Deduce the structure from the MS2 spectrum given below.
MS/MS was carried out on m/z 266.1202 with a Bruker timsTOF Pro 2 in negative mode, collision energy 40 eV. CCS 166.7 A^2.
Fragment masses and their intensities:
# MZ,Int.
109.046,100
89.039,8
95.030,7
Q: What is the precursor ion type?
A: [M-H]-
Q: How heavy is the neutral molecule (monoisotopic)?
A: 267.1271
Q: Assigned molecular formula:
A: C14H18FNO3
Q: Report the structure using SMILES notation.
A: Fc1cccc(CN(CC(=O)O)CC2CCCO2)c1
